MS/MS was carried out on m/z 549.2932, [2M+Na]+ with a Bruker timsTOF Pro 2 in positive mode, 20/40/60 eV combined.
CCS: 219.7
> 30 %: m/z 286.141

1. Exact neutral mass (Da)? 263.1521
2. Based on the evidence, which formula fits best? C15H21NO3
3. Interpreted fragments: 286.141 C15H21NNaO3+
